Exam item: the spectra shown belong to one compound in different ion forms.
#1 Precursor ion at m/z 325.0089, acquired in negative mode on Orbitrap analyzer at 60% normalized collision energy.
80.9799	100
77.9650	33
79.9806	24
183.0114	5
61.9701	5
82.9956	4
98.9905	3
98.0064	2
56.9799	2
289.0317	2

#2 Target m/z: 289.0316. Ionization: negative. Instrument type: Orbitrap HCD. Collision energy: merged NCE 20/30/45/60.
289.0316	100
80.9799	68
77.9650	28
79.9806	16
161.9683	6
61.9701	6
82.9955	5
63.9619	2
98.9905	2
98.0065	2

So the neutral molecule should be 290.0395 from 325.0089 as [M+Cl]-, 290.0389 from 289.0316 as [M-H]-.
Formula: C10H14N2O4S2
Fragments: from the [M-H]- precursor, 161.9683 C4H4NO2S2-; 80.9799 C4HS-; 79.9806 H2NO2S-; 77.9650 NO2S-; 61.9701 NOS-
Smiles: CC1(NC(=O)c2csc(S(N)(=O)=O)c2)CCOC1
